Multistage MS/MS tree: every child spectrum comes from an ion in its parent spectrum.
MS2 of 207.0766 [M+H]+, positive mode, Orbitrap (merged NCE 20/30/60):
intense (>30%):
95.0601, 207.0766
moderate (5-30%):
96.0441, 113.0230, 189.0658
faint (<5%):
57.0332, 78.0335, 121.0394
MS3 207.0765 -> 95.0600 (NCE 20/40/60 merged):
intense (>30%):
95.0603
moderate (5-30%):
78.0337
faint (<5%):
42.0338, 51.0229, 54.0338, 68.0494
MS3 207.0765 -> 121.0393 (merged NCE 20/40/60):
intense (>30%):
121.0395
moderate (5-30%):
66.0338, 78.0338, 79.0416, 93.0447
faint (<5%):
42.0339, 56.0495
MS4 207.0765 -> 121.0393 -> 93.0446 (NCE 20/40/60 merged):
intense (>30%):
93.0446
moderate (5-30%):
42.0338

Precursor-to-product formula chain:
C10H11N2O3+ -(C5H4O3)-> C5H7N2+
C10H11N2O3+ -(C4H6O2)-> C6H5N2O+ -(CO)-> C5H5N2+
What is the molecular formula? C10H10N2O3. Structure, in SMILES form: O=C(O)C1CC1C(=O)Nc1ccncc1.
